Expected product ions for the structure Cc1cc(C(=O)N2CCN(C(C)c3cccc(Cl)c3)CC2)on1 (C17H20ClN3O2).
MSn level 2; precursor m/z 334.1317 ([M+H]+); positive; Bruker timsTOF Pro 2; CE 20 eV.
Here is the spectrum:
196.1090: 100 C9H14N3O2+
139.0318: 36 C8H8Cl+
153.0665: 8 C7H9N2O2+
334.1330: 6 C17H21ClN3O2+
CCS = 185.5
